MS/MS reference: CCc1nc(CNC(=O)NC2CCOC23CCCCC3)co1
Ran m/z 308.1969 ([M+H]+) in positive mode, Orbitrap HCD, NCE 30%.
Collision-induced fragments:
+++ (over 30%):
110.0597 / 127.0863
++ (5 to 30%):
79.0539 / 82.0648 / 93.0696 / 121.1009 / 153.0656 / 156.1380 / 170.0923
+ (up to 5%):
95.0852 / 128.0703 / 139.1115
